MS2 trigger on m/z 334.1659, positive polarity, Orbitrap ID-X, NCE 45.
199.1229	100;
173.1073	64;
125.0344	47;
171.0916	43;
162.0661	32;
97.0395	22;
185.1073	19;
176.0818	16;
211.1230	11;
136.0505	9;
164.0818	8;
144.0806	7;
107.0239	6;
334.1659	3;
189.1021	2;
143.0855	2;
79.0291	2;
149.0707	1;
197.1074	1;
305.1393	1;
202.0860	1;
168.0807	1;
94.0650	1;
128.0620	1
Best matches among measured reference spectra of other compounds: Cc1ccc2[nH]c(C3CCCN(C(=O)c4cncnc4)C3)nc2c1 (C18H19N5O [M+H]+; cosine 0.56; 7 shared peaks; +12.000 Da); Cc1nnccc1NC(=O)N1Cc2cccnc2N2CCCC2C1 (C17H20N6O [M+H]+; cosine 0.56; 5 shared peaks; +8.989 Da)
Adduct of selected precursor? [M+H]+
Possible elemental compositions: C19H19N5O (-1.0 ppm), C9H25F2N7S2 (+1.6 ppm), C9H25FN5O5P (+2.7 ppm), C16H20FN5O2 (-4.4 ppm); 17 CHNOPSFCl formulas within 5 ppm
State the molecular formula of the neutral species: C19H19N5O
Can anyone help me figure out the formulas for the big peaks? 211.1230 C14H15N2+; 199.1229 C13H15N2+; 185.1073 C12H13N2+; 176.0818 C9H10N3O+; 173.1073 C11H13N2+; 171.0916 C11H11N2+; 162.0661 C8H8N3O+; 136.0505 C6H6N3O+
Proposed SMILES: c1cnc(C(=O)N2CCCn3nc(-c4ccc(C)cc4)cc3C2)cn1
Best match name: 2-[2-(4-METHYLPHENYL)-4H,5H,6H,7H,8H-PYRAZOLO[1,5-A][1,4]DIAZEPINE-5-CARBONYL]PYRAZINE
